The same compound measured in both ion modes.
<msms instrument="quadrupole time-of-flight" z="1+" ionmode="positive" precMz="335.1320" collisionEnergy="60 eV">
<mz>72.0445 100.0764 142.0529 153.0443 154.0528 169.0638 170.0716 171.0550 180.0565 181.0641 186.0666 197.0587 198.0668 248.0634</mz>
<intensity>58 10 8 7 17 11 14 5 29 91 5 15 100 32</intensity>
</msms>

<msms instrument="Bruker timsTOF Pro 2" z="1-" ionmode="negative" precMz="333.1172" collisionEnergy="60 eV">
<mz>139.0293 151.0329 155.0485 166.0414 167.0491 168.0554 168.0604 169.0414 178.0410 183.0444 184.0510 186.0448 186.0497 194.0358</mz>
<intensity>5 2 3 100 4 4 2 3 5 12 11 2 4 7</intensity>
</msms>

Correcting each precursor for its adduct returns 334.1247 from 335.1320 as [M+H]+, 334.1245 from 333.1172 as [M-H]-.
FORMULA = C16H16F2N4O2
FRAGMENTS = from the [M+H]+ precursor, 248.0634 C12H8F2N3O+; 198.0668 C11H8N3O+; 170.0716 C10H8N3+; 154.0528 C10H6N2+; 72.0445 C3H6NO+
SMILES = CN(C)C(=O)CCNc1c(C#N)cnc2ccc(OC(F)F)cc12
